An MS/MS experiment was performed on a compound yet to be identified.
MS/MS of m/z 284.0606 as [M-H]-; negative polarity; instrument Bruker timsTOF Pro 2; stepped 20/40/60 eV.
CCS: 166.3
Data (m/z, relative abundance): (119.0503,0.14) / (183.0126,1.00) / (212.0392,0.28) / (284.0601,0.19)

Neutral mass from [M-H]-: 284.0606 + 1.0073 = 285.0679 Da.
Accurate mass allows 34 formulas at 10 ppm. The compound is C12H15NO5S (+2.7 ppm, 6 rings plus double bonds).
Peak-by-peak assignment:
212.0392 C9H10NO3S-, loss of C3H4O2
183.0126 C8H7O3S-, loss of C4H7NO2
119.0503 C8H7O-, loss of C4H7NO4S
Parts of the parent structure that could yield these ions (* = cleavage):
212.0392 *N(C)S(=O)(=O)c1ccc2c(c1)CCO2
183.0126 *S(=O)(=O)c1ccc2c(c1)CCO2
119.0503 *c1ccc2c(c1)CCO2
All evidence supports C12H15NO5S with the connectivity CC(C(=O)O)N(C)S(=O)(=O)c1ccc2c(c1)CCO2.
Mirror-image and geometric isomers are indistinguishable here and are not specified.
